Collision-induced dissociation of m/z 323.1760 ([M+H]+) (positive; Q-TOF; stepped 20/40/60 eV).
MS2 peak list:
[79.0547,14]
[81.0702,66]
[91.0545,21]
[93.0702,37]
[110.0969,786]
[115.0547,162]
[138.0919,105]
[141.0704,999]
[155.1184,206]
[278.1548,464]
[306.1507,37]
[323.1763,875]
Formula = C20H22N2O2
Smiles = NC(=O)C12CCCC1CN(C(=O)Cc1cccc3ccccc13)C2
